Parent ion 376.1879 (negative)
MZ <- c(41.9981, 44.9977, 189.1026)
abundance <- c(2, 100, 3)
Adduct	[M+HCOO]-
Formula	C18H25N3O3
Smiles	O=C1CC(c2ccccc2)N(C(=O)NC2CCC(O)CC2)CCN1
Instrument	Orbitrap ID-X
Collision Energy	60% (normalized)
